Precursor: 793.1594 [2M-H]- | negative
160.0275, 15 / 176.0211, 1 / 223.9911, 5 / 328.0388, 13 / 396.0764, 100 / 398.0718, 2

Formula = C18H15N5O4S
Smiles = c1cn(Cc2ccc(NS(=O)(=O)c3ccc4[nH]c(=O)[nH]c(=O)c4c3)cc2)cn1
Instrument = Bruker timsTOF Pro 2
Collision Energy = stepped 20/40/60 eV
Ccs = 258.5
